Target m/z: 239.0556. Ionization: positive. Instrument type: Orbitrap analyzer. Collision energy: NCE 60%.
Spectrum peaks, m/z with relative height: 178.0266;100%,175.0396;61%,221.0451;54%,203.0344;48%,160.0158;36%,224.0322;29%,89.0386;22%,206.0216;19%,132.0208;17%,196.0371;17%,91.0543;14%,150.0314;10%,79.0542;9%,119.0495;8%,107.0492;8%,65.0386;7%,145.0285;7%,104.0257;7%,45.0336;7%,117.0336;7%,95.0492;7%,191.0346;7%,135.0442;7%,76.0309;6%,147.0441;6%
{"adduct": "[M+H]+", "neutral_mass": "238.0477", "candidate_formulas": "C12H14OS2 (-1.2 ppm), C11H10O6 (+2.5 ppm), C9H12F2O3S (+3.4 ppm); 9 CHNOPSFCl formulas within 5 ppm", "formula": "C11H10O6", "smiles": "COc1cc2c(c(O)c1C(=O)O)C(=O)OCC2"}
